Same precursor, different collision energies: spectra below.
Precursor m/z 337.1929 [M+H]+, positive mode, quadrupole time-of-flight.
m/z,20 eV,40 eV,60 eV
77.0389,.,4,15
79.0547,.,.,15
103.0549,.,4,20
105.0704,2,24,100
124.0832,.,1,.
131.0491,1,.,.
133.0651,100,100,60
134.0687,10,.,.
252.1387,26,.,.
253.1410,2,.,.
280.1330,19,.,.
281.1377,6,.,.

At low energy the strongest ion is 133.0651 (C9H9O+), but at high energy 105.0704 (C8H9+) outgrows it.
Fragmentation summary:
280.1330 C18H18NO2+, 252.1387 C17H18NO+, 133.0651 C9H9O+, 105.0704 C8H9+, 103.0549 C8H7+, 79.0547 C6H7+, 77.0389 C6H5+
Candidate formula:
C21H24N2O2
Candidate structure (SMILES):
c1ccccc1CC(NC(=O)c1ccc(C)cc1C)C(=O)NC1CC1
